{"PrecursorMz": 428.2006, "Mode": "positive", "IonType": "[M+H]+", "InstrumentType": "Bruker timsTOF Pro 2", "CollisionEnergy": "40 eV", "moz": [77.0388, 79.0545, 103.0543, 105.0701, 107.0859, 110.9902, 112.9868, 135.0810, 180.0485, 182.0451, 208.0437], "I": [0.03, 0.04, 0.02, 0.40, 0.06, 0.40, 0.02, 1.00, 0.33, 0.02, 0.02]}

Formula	C23H29N3O3S
Smiles	COc1ccc(C)cc1CN1CCN(C(=O)C2CCCN2C(=O)c2cccs2)CC1
